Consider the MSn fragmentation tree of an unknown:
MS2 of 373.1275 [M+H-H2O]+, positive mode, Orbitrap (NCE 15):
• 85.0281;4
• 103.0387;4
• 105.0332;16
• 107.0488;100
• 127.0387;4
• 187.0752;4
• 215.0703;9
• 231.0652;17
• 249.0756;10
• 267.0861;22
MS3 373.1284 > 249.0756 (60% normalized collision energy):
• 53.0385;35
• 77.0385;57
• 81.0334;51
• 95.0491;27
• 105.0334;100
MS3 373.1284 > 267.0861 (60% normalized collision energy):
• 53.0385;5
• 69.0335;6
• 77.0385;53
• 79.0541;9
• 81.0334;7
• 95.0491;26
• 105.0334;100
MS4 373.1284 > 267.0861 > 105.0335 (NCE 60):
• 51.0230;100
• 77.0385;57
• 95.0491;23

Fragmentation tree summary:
C20H21O7+ -(C7H8O2)-> C13H13O5+
C20H21O7+ -(C7H6O)-> C13H15O6+ -(C6H10O5)-> C7H5O+
- What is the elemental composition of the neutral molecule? C20H22O8
- Putative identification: Populin
- SMILES: O=C(OCC1OC(Oc2ccccc2CO)C(O)C(O)C1O)c1ccccc1
- Most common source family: Salicaceae
